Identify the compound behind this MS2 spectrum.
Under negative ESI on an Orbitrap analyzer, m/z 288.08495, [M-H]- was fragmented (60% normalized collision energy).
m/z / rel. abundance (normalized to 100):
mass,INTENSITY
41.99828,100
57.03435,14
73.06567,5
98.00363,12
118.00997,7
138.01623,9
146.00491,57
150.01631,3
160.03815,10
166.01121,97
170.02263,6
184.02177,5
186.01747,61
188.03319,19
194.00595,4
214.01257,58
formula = C13H14F3NO3
smiles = CC(C)(C)OC(=O)Nc1cc(C=O)cc(C(F)(F)F)c1
